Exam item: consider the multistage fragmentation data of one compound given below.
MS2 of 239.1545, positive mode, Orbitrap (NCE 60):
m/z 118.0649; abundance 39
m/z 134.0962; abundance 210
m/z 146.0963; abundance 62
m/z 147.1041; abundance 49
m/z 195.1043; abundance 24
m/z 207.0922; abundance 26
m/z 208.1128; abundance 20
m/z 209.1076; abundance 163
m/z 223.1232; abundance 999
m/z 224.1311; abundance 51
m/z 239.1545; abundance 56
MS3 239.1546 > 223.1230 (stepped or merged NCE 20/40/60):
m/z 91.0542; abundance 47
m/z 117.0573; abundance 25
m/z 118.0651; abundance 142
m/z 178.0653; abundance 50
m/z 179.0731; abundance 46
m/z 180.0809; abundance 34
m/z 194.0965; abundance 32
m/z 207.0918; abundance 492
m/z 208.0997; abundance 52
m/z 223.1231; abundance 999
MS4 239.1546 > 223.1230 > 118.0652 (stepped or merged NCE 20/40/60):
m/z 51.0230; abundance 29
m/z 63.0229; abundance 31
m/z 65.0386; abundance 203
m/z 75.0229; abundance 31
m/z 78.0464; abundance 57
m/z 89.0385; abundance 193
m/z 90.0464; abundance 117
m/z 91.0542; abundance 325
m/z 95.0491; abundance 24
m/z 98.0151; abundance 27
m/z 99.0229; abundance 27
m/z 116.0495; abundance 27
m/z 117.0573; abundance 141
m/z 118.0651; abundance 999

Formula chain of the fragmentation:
C16H19N2+ -(CH4)-> C15H15N2+ -(C7H7N)-> C8H8N+
In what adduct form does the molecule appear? [M]+. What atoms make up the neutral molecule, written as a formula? C16H19N2+. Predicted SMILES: CN(C)c1ccc(C=Cc2cccc[n+]2C)cc1.
